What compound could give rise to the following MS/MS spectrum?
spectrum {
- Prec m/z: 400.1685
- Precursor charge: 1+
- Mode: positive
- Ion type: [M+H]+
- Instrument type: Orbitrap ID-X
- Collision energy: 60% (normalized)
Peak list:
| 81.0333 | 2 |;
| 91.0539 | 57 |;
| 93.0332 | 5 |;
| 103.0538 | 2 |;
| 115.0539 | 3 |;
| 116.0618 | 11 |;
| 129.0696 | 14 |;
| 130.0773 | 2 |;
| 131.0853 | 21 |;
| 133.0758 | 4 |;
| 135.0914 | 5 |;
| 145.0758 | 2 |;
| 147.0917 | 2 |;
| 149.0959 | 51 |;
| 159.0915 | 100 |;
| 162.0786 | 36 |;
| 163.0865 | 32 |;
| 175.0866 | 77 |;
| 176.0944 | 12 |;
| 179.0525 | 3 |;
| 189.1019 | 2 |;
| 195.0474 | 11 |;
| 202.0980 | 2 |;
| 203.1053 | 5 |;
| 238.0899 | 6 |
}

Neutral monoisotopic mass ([M+H]+): 400.1685 - 1.0073 = 399.1612 Da
formula_candidates=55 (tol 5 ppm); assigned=C21H25N3O3S; error=-1.1 ppm; rdbe=11
Assigned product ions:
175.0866 C10H11N2O+, loss of C11H15NO2S
163.0865 C9H11N2O+, loss of C12H15NO2S
162.0786 C9H10N2O+, loss of C12H16NO2S
159.0915 C10H11N2+, loss of C11H15NO3S
131.0853 C10H11+, loss of C11H15N3O3S
129.0696 C10H9+, loss of C11H17N3O3S
91.0539 C7H7+, loss of C14H19N3O3S; benzyl/tropylium
Structural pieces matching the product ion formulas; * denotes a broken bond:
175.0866 *Cn1nc(C)c(-c2ccco2)c1C
163.0865 *n1nc(C)c(-c2ccco2)c1C
162.0786 *n1nc(C)c(-c2ccco2)c1C
131.0853 *c1ccc2c(c1)CCCC2
Best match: Cc1nn(CCNS(=O)(=O)c2ccc3c(c2)CCCC3)c(C)c1-c1ccco1 [C21H25N3O3S]
